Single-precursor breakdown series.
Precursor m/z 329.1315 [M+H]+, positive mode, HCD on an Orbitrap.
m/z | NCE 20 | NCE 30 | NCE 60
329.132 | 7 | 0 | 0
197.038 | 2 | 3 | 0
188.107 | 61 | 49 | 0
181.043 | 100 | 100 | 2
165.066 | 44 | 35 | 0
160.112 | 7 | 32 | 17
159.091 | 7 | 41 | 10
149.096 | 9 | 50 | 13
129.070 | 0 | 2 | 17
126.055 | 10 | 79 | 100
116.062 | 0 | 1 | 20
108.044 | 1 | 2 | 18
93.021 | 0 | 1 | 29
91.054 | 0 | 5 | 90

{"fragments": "181.043 C8H9N2OS+, 149.096 C10H13O+, 129.070 C10H9+, 116.062 C9H8+, 108.044 C6H6NO+, 93.021 C5H3NO+, 91.054 C7H7+", "formula": "C18H20N2O2S", "class": "Benzenoids > Tetralins", "smiles": "COc1cccc(N(C)C(=S)Oc2ccc3c(c2)CCCC3)n1", "name": "Liranaftate"}
